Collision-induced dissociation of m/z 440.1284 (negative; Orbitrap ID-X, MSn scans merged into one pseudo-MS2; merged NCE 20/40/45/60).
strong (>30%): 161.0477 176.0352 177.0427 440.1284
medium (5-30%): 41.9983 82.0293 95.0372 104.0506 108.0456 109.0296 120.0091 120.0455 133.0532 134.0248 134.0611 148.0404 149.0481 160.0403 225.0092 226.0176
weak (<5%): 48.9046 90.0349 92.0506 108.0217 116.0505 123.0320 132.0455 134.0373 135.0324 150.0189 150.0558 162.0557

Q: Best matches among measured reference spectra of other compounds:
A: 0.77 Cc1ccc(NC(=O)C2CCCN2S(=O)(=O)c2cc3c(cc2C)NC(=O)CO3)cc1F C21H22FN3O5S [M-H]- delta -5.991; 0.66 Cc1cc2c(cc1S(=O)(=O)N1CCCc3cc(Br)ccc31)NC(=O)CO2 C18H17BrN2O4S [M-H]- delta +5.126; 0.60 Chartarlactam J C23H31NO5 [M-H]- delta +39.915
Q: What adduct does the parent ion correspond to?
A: [M-H]-
Q: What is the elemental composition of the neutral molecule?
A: C22H23N3O5S
Q: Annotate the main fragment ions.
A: 226.0176 C9H8NO4S-, 161.0477 C9H7NO2-, 148.0404 C8H6NO2-
Q: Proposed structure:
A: Cc1cc2c(cc1S(=O)(=O)N1CCCC1C(=O)N1CCc3ccccc31)OCC(=O)N2
Q: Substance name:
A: 7-{[2-(2,3-DIHYDRO-1H-INDOLE-1-CARBONYL)PYRROLIDIN-1-YL]SULFONYL}-6-METHYL-3,4-DIHYDRO-2H-1,4-BENZOXAZIN-3-ONE
